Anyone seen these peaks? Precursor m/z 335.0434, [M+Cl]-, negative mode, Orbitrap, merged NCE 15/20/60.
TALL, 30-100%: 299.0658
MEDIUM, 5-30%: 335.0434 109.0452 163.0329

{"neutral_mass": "300.0733", "formula": "C16H13FN2OS", "smiles": "Cc1nc2ccc(NC(=O)Cc3ccc(F)cc3)cc2s1"}
